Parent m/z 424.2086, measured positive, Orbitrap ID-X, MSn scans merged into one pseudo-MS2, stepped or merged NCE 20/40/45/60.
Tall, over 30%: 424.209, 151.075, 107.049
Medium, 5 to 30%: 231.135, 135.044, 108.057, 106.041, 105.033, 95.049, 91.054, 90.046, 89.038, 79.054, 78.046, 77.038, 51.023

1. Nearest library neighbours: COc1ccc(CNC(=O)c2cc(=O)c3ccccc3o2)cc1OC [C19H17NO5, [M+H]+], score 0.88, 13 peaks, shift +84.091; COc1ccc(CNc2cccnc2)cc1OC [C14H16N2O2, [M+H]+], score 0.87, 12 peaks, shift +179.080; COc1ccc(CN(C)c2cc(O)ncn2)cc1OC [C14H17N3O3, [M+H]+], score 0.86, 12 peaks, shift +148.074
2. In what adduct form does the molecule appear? [M+H]+
3. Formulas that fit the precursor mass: C13H29N9O5S (+0.2 ppm), C21H25N7O3 (-1.3 ppm), C15H30ClF4N5O2 (-2.6 ppm); 55 CHNOPSFCl formulas within 5 ppm
4. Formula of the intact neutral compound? C21H25N7O3
5. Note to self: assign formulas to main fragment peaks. 231.135 C11H15N6+, 151.075 C9H11O2+, 107.049 C7H7O+
6. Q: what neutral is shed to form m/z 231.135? C10H11NO3
7. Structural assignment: COc1ccc(CNC(=O)N2CC3CN(c4ccc5nncn5n4)CC3C2)cc1OC
